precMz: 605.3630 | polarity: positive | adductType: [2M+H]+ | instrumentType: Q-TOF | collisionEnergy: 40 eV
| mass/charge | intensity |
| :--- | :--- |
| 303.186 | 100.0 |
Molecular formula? C13H26N4O2S.
